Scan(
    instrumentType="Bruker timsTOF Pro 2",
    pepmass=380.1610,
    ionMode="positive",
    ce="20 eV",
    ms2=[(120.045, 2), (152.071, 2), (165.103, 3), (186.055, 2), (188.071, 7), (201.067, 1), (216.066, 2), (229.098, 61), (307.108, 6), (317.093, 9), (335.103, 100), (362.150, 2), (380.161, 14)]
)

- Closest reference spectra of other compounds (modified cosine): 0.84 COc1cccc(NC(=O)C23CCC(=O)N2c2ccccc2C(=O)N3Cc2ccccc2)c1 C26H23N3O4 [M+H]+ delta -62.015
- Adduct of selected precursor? [M+H]+
- Formula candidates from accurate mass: C21H21N3O4 (+1.4 ppm), C11H19F6N7O (-4.8 ppm), C17H27ClFNO5 (-6.5 ppm), C12H24F3N3O7 (-7.7 ppm); 94 CHNOPSFCl formulas within 10 ppm
- Formula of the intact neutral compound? C21H21N3O4
- Formula, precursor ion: C21H22N3O4+
- Label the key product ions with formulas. 335.103 C19H15N2O4+, 317.093 C19H13N2O3+, 229.098 C13H13N2O2+
- Compound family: Organic acids and derivatives / Carboxylic acids and derivatives
- What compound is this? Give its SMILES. C12(C(=O)Nc3cccc(OC)c3)CCC(=O)N1c1ccccc1C(=O)N2CC
